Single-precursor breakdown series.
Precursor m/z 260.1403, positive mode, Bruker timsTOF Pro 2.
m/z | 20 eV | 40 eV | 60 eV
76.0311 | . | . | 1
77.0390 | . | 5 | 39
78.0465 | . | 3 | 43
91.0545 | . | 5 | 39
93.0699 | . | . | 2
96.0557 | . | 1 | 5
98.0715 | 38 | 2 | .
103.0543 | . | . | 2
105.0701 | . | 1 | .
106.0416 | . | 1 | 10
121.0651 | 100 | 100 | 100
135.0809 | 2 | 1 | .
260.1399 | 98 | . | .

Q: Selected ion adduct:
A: [M+H]+
Q: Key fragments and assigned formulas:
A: 121.0651 C8H9O+, 98.0715 C4H8N3+, 91.0545 C7H7+, 78.0465 C6H6+, 77.0390 C6H5+
Q: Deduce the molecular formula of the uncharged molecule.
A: C14H17N3O2
Q: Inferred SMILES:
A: n1cc(NC(=O)CCc2ccc(OC)cc2)cn1C
